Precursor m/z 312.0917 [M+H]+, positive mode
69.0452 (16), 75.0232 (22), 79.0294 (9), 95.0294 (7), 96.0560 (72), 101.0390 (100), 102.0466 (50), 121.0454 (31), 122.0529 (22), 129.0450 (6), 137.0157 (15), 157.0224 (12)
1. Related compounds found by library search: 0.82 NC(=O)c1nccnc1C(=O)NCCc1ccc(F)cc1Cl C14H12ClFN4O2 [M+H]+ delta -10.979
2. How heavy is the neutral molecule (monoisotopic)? 311.0837
3. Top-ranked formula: C14H15ClFN3O2
4. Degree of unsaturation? 8
5. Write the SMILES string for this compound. COC(=O)Cn1ccc(NC(C)c2cccc(Cl)c2F)n1
6. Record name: methyl 2-(3-{[1-(3-chloro-2-fluorophenyl)ethyl]amino}-1H-pyrazol-1-yl)acetate
7. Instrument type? Bruker timsTOF Pro 2
8. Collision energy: 60 eV
9. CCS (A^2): 164.8
